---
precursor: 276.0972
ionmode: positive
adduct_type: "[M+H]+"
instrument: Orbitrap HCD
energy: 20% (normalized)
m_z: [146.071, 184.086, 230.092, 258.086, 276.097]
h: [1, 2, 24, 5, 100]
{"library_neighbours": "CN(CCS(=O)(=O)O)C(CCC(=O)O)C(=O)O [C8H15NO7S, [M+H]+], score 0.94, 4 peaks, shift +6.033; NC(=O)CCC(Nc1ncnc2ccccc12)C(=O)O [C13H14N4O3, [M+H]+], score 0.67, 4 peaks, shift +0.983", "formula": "C13H13N3O4", "smiles": "O=C(O)CCC(Nc1ncnc2ccccc12)C(=O)O"}
